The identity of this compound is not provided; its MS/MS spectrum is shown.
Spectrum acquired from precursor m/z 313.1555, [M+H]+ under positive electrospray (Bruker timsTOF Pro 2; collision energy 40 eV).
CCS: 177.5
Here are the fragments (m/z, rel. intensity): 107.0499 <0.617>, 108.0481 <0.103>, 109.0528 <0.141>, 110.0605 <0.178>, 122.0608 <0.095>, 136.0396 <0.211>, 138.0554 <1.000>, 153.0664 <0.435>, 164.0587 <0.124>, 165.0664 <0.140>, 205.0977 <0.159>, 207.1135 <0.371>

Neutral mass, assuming [M+H]+: 313.1555 - 1.0073 = 312.1482 Da.
10 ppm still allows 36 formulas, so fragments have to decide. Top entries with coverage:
C15H21FN2O4 -1.0 ppm, 97%
C18H20N2O3 +2.7 ppm, 97%
C13H21ClN6O +5.4 ppm, 97%
C15H24N2O3S -8.1 ppm, 100%
Rather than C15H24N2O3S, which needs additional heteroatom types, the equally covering C18H20N2O3 is selected (+2.7 ppm, RDBE 10).
Peak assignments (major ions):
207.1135 C11H15N2O2+, loss of C7H6O
205.0977 C11H13N2O2+, loss of C7H8O
153.0664 C7H9N2O2+, loss of C11H12O
138.0554 C7H8NO2+, loss of C11H13NO
136.0396 C7H6NO2+, loss of C11H15NO
110.0605 C6H8NO+, loss of C12H13NO2
107.0499 C7H7O+, loss of C11H14N2O2; hydroxybenzyl
Substructure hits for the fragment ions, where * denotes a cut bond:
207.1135 *N(CC1CC1)C(=O)c1ccc(=O)n(C)c1
205.0977 *N(CC1CC1)C(=O)c1ccc(=O)n(C)c1
153.0664 *N(*)C(=O)c1ccc(=O)n(C)c1
138.0554 *C(=O)c1ccc(=O)n(C)c1
Formula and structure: C18H20N2O3; Cn1cc(C(=O)N(Cc2ccc(O)cc2)CC2CC2)ccc1=O
